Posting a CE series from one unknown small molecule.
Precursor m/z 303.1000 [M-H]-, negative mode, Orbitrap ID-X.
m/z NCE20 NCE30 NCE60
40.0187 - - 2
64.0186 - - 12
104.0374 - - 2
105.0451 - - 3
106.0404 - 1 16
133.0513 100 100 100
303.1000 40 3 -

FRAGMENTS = 133.0513 C6H5N4-
FORMULA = C16H12N6O
SMILES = Cc1nnc2ccc(C(=O)Nc3cccc4ncccc34)nn12
